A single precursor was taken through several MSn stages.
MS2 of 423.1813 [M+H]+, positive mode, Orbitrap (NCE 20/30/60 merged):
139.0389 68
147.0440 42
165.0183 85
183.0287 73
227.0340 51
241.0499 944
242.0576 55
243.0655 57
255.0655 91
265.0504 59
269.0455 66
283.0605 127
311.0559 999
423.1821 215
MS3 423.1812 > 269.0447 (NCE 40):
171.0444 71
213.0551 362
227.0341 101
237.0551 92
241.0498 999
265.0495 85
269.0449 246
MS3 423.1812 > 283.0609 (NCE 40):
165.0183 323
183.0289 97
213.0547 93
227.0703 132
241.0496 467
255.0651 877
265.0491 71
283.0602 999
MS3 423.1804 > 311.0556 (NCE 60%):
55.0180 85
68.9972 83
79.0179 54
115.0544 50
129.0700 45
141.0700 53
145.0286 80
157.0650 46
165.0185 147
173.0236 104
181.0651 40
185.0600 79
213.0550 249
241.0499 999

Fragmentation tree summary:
C25H27O6+ -(C10H18O)-> C15H9O5+
C25H27O6+ -(C9H16O)-> C16H11O5+
C25H27O6+ -(C8H16)-> C17H11O6+
Formula: C25H26O6
Biosynthetic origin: Shikimates and Phenylpropanoids / Flavonoids
Structure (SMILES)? CC(C)=CCc1c(-c2ccc(O)cc2O)oc2c(CC=C(C)C)c(O)cc(O)c2c1=O
Compound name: Mulberrin
